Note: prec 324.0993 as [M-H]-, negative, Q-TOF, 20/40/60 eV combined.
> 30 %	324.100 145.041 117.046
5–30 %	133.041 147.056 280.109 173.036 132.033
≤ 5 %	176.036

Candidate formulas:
C17H15N3O4 (+1.0 ppm), C11H16N7O3P (+4.2 ppm), C9H20Cl2F3N5 (+5.5 ppm); 57 CHNOPSFCl formulas within 10 ppm
Give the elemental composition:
C17H15N3O4
Can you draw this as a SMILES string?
n1(CC(=O)NCc2ccc(C(=O)O)cc2)c(=O)[nH]c2ccccc21
